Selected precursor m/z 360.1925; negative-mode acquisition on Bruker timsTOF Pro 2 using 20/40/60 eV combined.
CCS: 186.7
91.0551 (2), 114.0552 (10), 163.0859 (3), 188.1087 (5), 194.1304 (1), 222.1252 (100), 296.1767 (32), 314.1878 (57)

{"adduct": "[M+HCOO]-", "candidate_formulas": "C18H25N3O2 (-1.2 ppm), C10H27ClFN7O (-2.1 ppm), C8H26FN9OS (-7.0 ppm); 18 CHNOPSFCl formulas within 10 ppm", "formula": "C18H25N3O2", "fragments": "314.1878 C18H24N3O2-; 296.1767 C18H22N3O-; 222.1252 C11H16N3O2-", "smiles": "Cc1n[nH]c(C)c1CC(C)C(=O)NCC(O)Cc1ccccc1"}
